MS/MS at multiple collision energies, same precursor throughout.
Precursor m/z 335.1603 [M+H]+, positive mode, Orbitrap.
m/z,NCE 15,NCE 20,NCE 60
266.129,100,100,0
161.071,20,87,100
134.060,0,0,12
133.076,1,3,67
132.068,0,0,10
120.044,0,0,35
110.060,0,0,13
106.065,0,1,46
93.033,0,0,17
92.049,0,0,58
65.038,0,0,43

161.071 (C9H9N2O+) becomes the base peak at high energy, while 266.129 (C16H16N3O+) holds that role at low energy.
Molecular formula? C18H18N6O
Elucidated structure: Cc1ncc(C(=O)Nc2ccc(Cn3cncn3)cc2)c(C2CC2)n1
